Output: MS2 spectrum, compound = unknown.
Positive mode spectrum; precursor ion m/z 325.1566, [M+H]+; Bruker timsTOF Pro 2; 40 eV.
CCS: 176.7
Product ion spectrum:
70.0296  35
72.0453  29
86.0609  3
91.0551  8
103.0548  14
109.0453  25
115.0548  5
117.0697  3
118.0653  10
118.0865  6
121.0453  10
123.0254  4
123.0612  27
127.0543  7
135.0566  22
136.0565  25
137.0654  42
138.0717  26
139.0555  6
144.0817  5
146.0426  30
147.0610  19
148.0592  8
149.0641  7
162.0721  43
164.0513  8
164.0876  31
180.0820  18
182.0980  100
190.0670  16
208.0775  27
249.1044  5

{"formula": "C16H21FN2O4", "smiles": "COC1COCC1NC(=O)N1CCOC(c2ccc(F)cc2)C1"}
